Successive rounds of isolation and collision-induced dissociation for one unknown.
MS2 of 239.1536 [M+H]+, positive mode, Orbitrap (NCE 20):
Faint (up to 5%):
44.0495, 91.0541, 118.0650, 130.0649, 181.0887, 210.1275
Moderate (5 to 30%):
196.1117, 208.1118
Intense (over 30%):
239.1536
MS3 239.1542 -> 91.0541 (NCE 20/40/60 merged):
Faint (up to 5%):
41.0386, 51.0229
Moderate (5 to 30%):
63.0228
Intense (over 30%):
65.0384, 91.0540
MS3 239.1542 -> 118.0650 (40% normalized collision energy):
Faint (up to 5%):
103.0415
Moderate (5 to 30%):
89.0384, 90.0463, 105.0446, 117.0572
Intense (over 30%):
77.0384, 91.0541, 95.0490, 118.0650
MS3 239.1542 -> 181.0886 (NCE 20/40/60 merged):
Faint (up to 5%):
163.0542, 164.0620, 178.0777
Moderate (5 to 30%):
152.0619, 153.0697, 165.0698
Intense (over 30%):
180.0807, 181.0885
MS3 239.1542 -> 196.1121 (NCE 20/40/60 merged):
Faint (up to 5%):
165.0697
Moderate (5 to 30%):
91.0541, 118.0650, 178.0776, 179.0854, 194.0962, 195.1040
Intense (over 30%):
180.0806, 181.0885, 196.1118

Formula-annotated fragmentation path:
C16H19N2+ -(C9H12N2)-> C7H7+
C16H19N2+ -(C8H11N)-> C8H8N+
C16H19N2+ -(C3H8N)-> C13H11N+
C16H19N2+ -(C2H5N)-> C14H14N+
Q: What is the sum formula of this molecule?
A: C16H18N2
Q: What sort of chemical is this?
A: Tetrahydroisoquinolines / 4-phenyltetrahydroisoquinolines
Q: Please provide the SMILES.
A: CN1Cc2c(N)cccc2C(c2ccccc2)C1
Q: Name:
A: Nomifensine
